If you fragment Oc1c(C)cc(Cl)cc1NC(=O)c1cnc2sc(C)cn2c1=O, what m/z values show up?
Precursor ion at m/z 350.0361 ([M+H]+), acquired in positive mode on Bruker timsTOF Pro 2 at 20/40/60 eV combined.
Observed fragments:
71.9904:4.3%
98.0064:8.2%
125.0172:58.7%
193.0071:100.0%
Ion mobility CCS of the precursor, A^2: 176.5
